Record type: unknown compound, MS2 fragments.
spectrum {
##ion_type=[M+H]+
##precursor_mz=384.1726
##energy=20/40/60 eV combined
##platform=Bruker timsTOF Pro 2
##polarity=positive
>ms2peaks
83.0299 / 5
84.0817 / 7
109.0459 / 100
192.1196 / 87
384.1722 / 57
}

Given [M+H]+, one obtains M = 384.1726 - 1.0073 = 383.1653 Da.
Q: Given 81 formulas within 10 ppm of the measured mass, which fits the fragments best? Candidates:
C18H23F2N3O4 -0.9 ppm, 100%
C21H22FN3O3 +2.1 ppm, 100%
C19H19F2N7 -4.4 ppm, 100%
C21H22FN3O3 and C19H19F2N7 explain the fragments about equally well. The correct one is C21H22FN3O3 (+2.1 ppm, RDBE 12).
Fragment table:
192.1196 C12H15FN+, loss of C9H8N2O3
109.0459 C7H6F+, loss of C14H17N3O3; fluorobenzyl
84.0817 C5H10N+, loss of C16H13FN2O3; tetrahydropyridinium (piperidine type)
Correct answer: O=C1COc2c(cccc2NC(=O)C2CCCCN2Cc2ccc(F)cc2)N1 with formula C21H22FN3O3
The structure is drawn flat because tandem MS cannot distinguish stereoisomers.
